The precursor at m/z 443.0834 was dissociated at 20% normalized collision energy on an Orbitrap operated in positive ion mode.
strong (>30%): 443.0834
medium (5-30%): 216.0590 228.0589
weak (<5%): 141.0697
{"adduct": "[M+H]+", "neutral_mass": "442.0769", "formula": "C20H18N4O4S2", "precursor_ion": "C20H19N4O4S2+", "smiles": "Cc1nn2c(CNS(=O)(=O)c3ccc4c(c3)OCCO4)c(-c3ccccc3)nc2s1", "name": "N-({2-METHYL-6-PHENYLIMIDAZO[2,1-B][1,3,4]THIADIAZOL-5-YL}METHYL)-2,3-DIHYDRO-1,4-BENZODIOXINE-6-SULFONAMIDE"}
